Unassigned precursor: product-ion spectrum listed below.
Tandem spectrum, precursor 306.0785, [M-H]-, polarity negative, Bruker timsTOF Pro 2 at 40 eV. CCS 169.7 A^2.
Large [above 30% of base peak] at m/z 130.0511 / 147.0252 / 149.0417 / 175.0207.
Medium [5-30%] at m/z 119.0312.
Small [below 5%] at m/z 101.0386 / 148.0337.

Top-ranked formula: C15H14FNO5. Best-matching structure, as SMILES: c1c(F)ccc2c(CC(=O)N3CCOCC3C(=O)O)coc12.
